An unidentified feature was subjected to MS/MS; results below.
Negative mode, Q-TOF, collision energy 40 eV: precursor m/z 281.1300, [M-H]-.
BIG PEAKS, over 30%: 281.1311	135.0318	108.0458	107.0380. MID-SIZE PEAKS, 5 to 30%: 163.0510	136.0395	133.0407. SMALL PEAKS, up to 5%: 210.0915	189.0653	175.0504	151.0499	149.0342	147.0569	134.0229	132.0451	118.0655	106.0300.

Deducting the [M-H]- adduct from the precursor gives 281.1300 + 1.0073 = 282.1373 Da.
Only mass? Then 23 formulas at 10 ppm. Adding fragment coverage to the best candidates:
C17H18N2O2 +1.6 ppm, 100%
C12H19ClN6 +4.6 ppm, 100%
C10H15FN8O +7.1 ppm, 100%
Tie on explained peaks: C17H18N2O2 vs C12H19ClN6. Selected C17H18N2O2 at +1.6 ppm, RDBE 10.
Formulas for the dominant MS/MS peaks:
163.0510 C8H7N2O2-, loss of C9H10
147.0569 C8H7N2O-, loss of C9H10O
136.0395 C7H6NO2-, loss of C10H11N
135.0318 C7H5NO2-, loss of C10H12N
133.0407 C7H5N2O-, loss of C10H12O
108.0458 C6H6NO-, loss of C11H11NO
107.0380 C6H5NO-, loss of C11H12NO
Candidate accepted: Cc1cc(=O)[nH]cc1C(=O)N1CCCC1c1ccccc1, C17H18N2O2.
